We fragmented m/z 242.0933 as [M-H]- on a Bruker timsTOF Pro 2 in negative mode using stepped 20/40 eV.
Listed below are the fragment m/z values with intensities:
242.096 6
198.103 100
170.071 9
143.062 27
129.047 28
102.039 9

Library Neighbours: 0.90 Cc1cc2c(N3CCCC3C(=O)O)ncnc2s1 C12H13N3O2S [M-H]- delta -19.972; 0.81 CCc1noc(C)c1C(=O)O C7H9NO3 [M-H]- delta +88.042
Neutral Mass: 243.1008
Candidate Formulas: C13H13N3O2 (-0.8 ppm), C10H17ClF3N (+1.7 ppm), C8H13F4N3O (+4.5 ppm), C10H14FN3O3 (-5.5 ppm), C6H18N3O5P (+8.9 ppm); 14 CHNOPSFCl formulas within 10 ppm
Formula: C13H13N3O2
Fragments: 143.062 C9H7N2-; 129.047 C8H5N2-
Groups: carboxylic acid, benzene ring, pyrrolidine, pyrimidine
Name: 1-(quinazolin-4-yl)pyrrolidine-2-carboxylic acid
Smiles: c1cccc2c(N3CCCC3C(=O)O)ncnc12
